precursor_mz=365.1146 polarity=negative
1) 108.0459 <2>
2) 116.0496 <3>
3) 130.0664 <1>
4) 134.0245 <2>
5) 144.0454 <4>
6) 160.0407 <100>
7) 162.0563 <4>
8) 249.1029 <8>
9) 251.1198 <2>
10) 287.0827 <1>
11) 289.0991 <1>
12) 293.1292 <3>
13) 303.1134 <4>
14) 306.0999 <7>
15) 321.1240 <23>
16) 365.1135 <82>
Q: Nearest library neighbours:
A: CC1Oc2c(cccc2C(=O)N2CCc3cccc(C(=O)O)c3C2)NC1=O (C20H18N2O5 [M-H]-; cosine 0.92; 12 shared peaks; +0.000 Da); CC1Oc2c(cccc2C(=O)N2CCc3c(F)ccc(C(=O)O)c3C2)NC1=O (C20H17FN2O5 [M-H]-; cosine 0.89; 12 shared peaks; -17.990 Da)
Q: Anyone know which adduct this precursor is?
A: [M-H]-
Q: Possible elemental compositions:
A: C20H18N2O5 (+0.8 ppm), C14H19N6O4P (+3.7 ppm), C18H23FN2OS2 (-4.7 ppm), C13H15FN8O4 (+5.0 ppm), C13H26F3O4PS (-6.2 ppm); 120 CHNOPSFCl formulas within 10 ppm
Q: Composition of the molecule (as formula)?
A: C20H18N2O5
Q: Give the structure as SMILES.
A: CC1Oc2c(cccc2C(=O)N2CCc3c(cccc3C(=O)O)C2)NC1=O
Q: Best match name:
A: 2-(2-methyl-3-oxo-3,4-dihydro-2H-1,4-benzoxazine-8-carbonyl)-1,2,3,4-tetrahydroisoquinoline-5-carboxylic acid
Q: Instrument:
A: Bruker timsTOF Pro 2
Q: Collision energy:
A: 20/40/60 eV combined
Q: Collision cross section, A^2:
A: 200.1
